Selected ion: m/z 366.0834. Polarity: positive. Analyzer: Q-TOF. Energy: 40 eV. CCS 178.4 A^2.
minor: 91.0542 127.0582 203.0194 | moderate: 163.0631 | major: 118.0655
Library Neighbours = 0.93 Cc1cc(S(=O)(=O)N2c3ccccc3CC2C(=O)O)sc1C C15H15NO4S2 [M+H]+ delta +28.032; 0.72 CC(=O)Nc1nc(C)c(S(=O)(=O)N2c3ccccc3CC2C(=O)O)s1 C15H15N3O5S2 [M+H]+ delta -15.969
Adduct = [M+H]+
Candidate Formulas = C17H19NO4S2 (+1.6 ppm), C15H22ClFNO2PS (-5.5 ppm), C13H12F5N5S (+7.6 ppm), C10H24NO7PS2 (+8.1 ppm); 124 CHNOPSFCl formulas within 10 ppm
Formula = C17H19NO4S2
Smiles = CC(C)(C)c1ccc(S(=O)(=O)N2c3ccccc3CC2C(=O)O)s1
